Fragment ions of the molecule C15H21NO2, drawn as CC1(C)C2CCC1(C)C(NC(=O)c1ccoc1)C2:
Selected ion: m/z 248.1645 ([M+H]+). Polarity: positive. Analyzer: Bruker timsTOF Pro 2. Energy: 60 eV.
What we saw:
strong (>30%): 79.0545 [C6H7+] 81.0702 [C6H9+]
medium (5-30%): 65.0387 [C5H5+] 67.0546 [C5H7+] 77.0388 93.0702 [C7H9+] 95.0133 [C5H3O2+] 95.0860 [C7H11+]
weak (<5%): 66.0466 [C5H6+] 69.0334 [C4H5O+] 91.0556 [C7H7+]
CCS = 158.8
